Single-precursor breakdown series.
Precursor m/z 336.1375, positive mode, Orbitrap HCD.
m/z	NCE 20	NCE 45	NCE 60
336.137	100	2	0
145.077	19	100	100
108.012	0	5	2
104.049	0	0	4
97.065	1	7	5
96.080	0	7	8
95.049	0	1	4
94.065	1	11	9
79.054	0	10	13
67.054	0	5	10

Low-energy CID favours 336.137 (C16H22N3O3S+), whereas high-energy CID favours 145.077 (C9H9N2+).
ADDUCT: [M+H]+
FRAGMENTS: 145.077 C9H9N2+, 94.065 C6H8N+, 79.054 C6H7+, 67.054 C5H7+
FORMULA: C16H21N3O3S
SMILES: CS(=O)(=O)NC1CC(Cn2ccnc2-c2ccccc2)CC1O
